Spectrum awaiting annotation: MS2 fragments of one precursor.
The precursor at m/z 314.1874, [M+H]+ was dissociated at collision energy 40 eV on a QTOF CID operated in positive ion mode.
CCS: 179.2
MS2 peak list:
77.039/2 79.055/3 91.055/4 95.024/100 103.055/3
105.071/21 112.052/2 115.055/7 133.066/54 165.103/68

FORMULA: C18H23N3O2
SMILES: C1(O)Cc2ccccc2C1NC(=O)c1ccn(C(CC)CC)n1
